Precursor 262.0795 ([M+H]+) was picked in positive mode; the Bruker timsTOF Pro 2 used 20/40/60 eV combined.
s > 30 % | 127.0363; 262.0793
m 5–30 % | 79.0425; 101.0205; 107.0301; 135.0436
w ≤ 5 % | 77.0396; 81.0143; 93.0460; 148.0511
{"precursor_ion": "C13H10F2N3O+", "fragments": "135.0436 C6H5N3O+; 127.0363 C7H5F2+", "formula": "C13H9F2N3O", "smiles": "O=c1n(Cc2cc(F)cc(F)c2)nc2ccccn12"}
